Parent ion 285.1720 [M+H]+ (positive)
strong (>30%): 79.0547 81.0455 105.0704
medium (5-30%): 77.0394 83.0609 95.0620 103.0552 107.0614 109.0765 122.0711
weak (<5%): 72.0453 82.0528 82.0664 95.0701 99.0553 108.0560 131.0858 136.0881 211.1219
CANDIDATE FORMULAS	C16H20N4O (+3.6 ppm), C11H20F4N4 (+8.1 ppm), C9H17FN10 (+9.0 ppm); 16 CHNOPSFCl formulas within 10 ppm
FORMULA	C16H20N4O
DIAGNOSTIC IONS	77.0394 = phenyl
SMILES	Cc1cccc(CNC(=O)CN2CCn3cncc3C2)c1
INSTRUMENT	Bruker timsTOF Pro 2
COLLISION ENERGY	60 eV
CCS	165.8
